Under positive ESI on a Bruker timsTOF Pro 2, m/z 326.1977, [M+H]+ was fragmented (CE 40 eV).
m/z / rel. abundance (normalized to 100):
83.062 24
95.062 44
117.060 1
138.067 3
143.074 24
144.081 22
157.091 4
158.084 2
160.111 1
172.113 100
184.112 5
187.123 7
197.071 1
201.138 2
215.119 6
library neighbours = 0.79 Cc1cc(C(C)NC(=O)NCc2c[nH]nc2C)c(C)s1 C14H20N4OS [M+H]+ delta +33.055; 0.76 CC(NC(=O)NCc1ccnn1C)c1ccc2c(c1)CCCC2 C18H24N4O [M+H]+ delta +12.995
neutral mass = 325.1903
candidate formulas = C18H23N5O (+0.5 ppm), C13H23F4N5 (+4.5 ppm), C15H29F2NO2S (+5.3 ppm), C12H25F2N5O3 (-6.5 ppm); 21 CHNOPSFCl formulas within 10 ppm
formula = C18H23N5O
fragments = 172.113 C12H14N+, 144.081 C10H10N+, 143.074 C10H9N+, 95.062 C5H7N2+, 83.062 C4H7N2+
smiles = CCc1cccc2c(CCNC(=O)NCc3cnn(C)c3)c[nH]c12
name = 3-[2-(7-ethyl-1H-indol-3-yl)ethyl]-1-[(1-methyl-1H-pyrazol-4-yl)methyl]urea
